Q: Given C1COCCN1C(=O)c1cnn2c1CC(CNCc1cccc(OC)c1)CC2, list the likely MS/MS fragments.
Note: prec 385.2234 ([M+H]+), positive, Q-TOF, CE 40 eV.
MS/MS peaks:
**over 30%** 121.065, 298.156
**5 to 30%** 91.055, 135.092, 136.076, 150.092, 161.072, 163.087, 190.098, 241.134, 253.134, 263.119, 269.130, 270.161, 280.145, 281.131
Collision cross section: 192.8
